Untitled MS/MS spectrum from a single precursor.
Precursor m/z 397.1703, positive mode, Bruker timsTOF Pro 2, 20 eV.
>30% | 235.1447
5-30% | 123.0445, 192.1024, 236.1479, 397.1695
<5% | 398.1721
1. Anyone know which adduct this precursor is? [M+H]+
2. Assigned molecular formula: C21H24N4O2S
3. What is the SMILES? C(c1nnc(-c2ccccc2)s1)N1CCC(NC(=O)c2cc(C)oc2C)CC1
